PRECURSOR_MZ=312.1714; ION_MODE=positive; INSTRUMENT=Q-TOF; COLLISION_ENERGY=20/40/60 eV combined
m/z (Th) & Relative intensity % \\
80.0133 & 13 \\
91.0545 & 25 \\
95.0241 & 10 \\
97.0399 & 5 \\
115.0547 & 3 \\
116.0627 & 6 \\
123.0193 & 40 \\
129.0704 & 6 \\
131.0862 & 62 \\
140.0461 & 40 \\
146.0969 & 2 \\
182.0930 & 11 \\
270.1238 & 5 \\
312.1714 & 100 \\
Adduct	[M+H]+
Formula	C18H21N3O2
Smiles	CCCn1nc(C(=O)NC2CCCc3ccccc32)ccc1=O
